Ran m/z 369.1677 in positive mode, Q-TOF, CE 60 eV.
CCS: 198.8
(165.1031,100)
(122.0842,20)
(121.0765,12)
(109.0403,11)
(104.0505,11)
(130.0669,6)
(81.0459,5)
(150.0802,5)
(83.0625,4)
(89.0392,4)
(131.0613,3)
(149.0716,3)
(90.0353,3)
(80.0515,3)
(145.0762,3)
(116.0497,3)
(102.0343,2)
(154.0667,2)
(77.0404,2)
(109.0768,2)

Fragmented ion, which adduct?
[M+H]+
What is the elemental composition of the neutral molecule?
C18H20N6O3
Ion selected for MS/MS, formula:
C18H21N6O3+
Exercise: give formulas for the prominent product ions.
165.1031 C9H13N2O+; 122.0842 C7H10N2+; 121.0765 C7H9N2+; 109.0403 C5H5N2O+; 104.0505 C7H6N+
Deduced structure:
c1(C(C)(C)C)cc(C(=O)Nc2cccc(-n3cc(C(=O)O)nn3)c2)n(C)n1
